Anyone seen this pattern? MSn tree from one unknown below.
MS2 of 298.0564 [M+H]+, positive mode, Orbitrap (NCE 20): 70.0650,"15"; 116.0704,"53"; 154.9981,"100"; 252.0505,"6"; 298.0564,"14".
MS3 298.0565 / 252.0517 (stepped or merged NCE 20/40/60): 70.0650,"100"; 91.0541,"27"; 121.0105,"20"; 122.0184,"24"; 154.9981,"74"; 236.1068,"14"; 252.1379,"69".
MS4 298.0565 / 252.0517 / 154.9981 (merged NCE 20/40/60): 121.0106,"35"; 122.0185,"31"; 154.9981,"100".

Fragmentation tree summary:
C13H16NO3S2+, minus CH2O2 gives C12H14NOS2+, minus C5H7NO gives C7H7S2+
- Identify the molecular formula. C13H15NO3S2
- Molecular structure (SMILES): O=C(O)C1CCCN1C(=O)C1SCCc2sccc21
